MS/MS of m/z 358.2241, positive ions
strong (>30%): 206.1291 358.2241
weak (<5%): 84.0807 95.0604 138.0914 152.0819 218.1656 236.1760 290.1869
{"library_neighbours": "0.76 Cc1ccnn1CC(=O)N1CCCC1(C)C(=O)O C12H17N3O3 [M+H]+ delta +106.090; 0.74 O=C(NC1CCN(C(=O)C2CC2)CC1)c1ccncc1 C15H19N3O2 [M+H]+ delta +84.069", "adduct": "[M+H]+", "candidate_formulas": "C19H27N5O2 (+1.0 ppm), C13H33Cl2N7 (-1.8 ppm), C16H28FN5O3 (-2.2 ppm), C14H27F4N5O (+4.6 ppm); 15 CHNOPSFCl formulas within 5 ppm", "formula": "C19H27N5O2", "fragments": "290.1869 C16H24N3O2+; 206.1291 C11H16N3O+; 95.0604 C5H7N2+", "smiles": "CC(C(=O)N1CCC(COc2ccc(C(C)(C)C)nn2)C1)n1cccn1", "instrument": "Orbitrap ID-X", "collision_energy": "NCE 20"}
